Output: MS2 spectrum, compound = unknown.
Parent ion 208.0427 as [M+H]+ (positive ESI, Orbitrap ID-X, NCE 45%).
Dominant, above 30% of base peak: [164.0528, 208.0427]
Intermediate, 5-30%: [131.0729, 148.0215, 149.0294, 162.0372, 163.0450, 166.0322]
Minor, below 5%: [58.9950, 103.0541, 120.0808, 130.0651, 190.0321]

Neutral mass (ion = [M+H]+): 208.0427 - 1.0073 = 207.0354 Da.
Mass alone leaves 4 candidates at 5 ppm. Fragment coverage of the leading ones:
C10H9NO2S +0.1 ppm, 100%
C4H8F3NO5 -0.2 ppm, 14%
C8H3F2N5 -1.1 ppm, 0%
C5H10ClN5S +4.2 ppm, 5%
Unlike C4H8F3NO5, C10H9NO2S can explain m/z 164.0528, namely as C9H10NS+.
Consensus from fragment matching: C10H9NO2S (+0.1 ppm error, RDBE 7).
My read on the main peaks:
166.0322 C8H8NOS+, loss of C2H2O
164.0528 C9H10NS+, loss of carbon dioxide (CO2)
163.0450 C9H9NS+, loss of CHO2
162.0372 C9H8NS+, loss of formic acid (or H2O + CO) (CH2O2)
149.0294 C8H7NS+, loss of C2H3O2
Hence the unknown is Cc1ccc2c(C)c(C(=O)O)sc2n1, corresponding to C10H9NO2S.
